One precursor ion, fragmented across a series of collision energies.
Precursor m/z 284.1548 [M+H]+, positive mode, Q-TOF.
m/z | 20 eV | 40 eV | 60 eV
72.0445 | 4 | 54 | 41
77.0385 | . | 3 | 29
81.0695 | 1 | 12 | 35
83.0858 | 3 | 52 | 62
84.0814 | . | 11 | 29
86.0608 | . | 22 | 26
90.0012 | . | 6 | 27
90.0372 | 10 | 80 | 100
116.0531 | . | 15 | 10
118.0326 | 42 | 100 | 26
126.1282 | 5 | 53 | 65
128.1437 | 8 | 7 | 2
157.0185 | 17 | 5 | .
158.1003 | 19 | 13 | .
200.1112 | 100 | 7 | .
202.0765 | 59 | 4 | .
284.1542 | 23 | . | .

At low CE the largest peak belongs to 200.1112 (C10H18NOS+); by high CE, 90.0372 (C3H8NS+) is largest.
FRAGMENTS	202.0765 C6H12N5OS+, 200.1112 C10H18NOS+, 158.1003 C8H16NS+, 157.0185 C4H5N4OS+, 126.1282 C8H16N+, 118.0326 C4H8NOS+, 116.0531 C5H10NS+, 90.0372 C3H8NS+
FORMULA	C12H21N5OS
SMILES	C(=O)(CSc1nnnn1C)N(CC)C1CCCCC1
